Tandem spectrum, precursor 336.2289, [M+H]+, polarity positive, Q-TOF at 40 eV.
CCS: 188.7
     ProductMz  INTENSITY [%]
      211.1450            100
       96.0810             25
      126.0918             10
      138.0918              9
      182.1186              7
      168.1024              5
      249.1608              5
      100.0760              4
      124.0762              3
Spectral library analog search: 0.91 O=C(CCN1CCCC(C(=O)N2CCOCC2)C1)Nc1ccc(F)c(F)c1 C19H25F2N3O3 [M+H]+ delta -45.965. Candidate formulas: C18H29N3O3 (+2.2 ppm), C11H26FN9O2 (+6.8 ppm), C23H29NO (-9.8 ppm); 16 CHNOPSFCl formulas within 10 ppm. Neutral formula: C18H29N3O3. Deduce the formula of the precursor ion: C18H30N3O3+. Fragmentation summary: 211.1450 C11H19N2O2+; 182.1186 C10H16NO2+; 138.0918 C8H12NO+; 126.0918 C7H12NO+; 96.0810 C6H10N+. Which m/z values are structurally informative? 100.0760 = methylene-morpholinium. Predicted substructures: amide; tertiary amine; piperidine; morpholine. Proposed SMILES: CC(C)(C)c1cnc(CN2CCC(C(=O)N3CCOCC3)CC2)o1.
